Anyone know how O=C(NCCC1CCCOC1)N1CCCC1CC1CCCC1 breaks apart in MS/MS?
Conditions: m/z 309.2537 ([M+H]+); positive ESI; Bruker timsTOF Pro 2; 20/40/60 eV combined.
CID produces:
    70.0662, 0.052 <C4H8N+>
    79.0550, 0.056 <C6H7+>
    81.0707, 0.222 <C6H9+>
    93.0707, 0.025 <C7H9+>
    95.0863, 0.167 <C7H11+>
    98.0611, 0.815 <C5H8NO+>
    100.0768, 0.144 <C5H10NO+>
    135.1181, 0.043 <C10H15+>
    152.1447, 0.050 <C10H18N+>
    154.1606, 0.200 <C10H20N+>
    156.1032, 0.032 <C8H14NO2+>
    162.1292, 0.021 <C11H16N+>
    163.1128, 0.020 <C11H15O+>
    180.1396, 0.845 <C11H18NO+>
    309.2541, 1.000 <C18H33N2O2+>
Ion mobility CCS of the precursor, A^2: 179.7
